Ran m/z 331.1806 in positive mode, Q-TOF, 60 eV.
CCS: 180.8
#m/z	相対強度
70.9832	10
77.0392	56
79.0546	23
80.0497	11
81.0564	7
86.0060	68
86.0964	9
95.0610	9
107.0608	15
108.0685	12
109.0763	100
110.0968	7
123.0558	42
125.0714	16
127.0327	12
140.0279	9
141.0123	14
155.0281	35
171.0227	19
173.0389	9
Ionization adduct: [M+H]+. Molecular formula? C14H26N4O3S. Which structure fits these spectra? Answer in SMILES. CCCNC(=O)Cn1nc(C)c(S(=O)(=O)N(CC)CC)c1C.
